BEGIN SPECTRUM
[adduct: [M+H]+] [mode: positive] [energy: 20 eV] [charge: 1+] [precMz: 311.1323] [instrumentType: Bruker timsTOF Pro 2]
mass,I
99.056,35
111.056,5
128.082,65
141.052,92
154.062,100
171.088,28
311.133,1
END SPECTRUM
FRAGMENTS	154.062 C6H8N3O2+, 141.052 C8H7F2+, 128.082 C5H10N3O+
FORMULA	C14H16F2N4O2
RDBE	8
SMILES	C(Cc1nc(C)no1)NC(=O)NC(C)c1ccc(F)c(F)c1
